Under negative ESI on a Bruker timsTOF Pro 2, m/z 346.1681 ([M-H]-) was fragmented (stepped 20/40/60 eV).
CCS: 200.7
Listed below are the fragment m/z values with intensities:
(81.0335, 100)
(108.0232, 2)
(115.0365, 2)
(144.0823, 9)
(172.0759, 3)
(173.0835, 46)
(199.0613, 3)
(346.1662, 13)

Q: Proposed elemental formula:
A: C20H21N5O
Q: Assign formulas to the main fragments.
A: 199.0613 C10H7N4O-; 173.0835 C9H9N4-; 172.0759 C11H10NO-; 144.0823 C10H10N-
Q: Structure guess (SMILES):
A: O=C(NCc1ccc(C2CC2)cc1)Nc1cnn(Cc2ccccn2)c1
